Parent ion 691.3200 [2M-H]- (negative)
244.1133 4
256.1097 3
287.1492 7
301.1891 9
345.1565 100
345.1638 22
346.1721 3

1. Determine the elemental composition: C17H22N4O4
2. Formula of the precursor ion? C34H43N8O8-
3. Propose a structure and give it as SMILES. Cc1ccc2[nH]nc(C(=O)N3CCOC(CN(C)CC(=O)O)C3)c2c1
4. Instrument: Bruker timsTOF Pro 2
5. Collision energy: 40 eV
6. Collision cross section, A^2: 244.3
